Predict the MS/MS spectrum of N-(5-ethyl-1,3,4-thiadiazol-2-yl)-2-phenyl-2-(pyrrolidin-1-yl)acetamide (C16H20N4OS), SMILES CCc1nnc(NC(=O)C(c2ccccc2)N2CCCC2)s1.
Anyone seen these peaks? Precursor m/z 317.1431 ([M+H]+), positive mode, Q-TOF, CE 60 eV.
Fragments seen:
Mz = 91.0546, i = 77; Mz = 104.0499, i = 4; Mz = 105.0704, i = 2; Mz = 106.0657, i = 5; Mz = 113.0174, i = 3; Mz = 118.0656, i = 12; Mz = 121.0110, i = 2; Mz = 131.0861, i = 11; Mz = 148.0221, i = 4; Mz = 160.1130, i = 100
Collision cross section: 177.2
